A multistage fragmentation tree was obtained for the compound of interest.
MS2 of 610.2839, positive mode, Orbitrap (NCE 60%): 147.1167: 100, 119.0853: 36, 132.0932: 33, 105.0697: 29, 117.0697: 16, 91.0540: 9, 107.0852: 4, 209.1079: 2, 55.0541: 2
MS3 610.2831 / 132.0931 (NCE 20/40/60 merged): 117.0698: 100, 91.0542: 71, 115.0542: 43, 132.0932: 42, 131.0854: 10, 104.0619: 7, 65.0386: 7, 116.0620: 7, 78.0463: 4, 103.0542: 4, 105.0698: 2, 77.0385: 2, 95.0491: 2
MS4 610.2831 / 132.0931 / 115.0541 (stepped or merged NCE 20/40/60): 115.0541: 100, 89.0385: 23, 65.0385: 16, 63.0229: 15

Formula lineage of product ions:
C35H40N5O3S+, minus C25H28N5O3S gives C10H12+, minus CH5 gives C9H7+
adduct	[M+H]+
formula	C35H39N5O3S
smiles	c1(S(=O)(=O)Nc2ccc(-c3ccc(CCCc4nn(Cc5ccc(C(C)(C)C)cc5)c(=O)n4CC)cc3)nc2)ccccc1
